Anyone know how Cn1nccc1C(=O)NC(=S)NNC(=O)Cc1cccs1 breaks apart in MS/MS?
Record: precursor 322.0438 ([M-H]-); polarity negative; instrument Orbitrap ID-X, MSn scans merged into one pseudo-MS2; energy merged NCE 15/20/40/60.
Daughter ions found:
strong (>30%): 57.975 149.046
medium (5-30%): 54.035 81.045 139.062 164.057 165.012 196.983 288.054
weak (<5%): 41.014 41.998 72.986 122.991 198.044 322.041
